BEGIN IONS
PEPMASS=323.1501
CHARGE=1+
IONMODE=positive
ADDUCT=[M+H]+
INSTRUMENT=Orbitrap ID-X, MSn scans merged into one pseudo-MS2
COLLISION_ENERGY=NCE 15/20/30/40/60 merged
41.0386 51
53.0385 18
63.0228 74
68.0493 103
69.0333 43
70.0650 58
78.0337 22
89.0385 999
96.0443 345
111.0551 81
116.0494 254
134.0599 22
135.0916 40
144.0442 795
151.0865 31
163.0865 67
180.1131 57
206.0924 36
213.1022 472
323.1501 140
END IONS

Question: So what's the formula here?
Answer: C18H18N4O2
Question: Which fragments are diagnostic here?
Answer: 70.0650 = pyrrolinium (proline/pyrrolidine immonium)
Question: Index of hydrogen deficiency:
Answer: 12
Question: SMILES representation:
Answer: Cc1ccc(OC2CCN(C(=O)c3cc4ccccc4[nH]3)C2)nn1
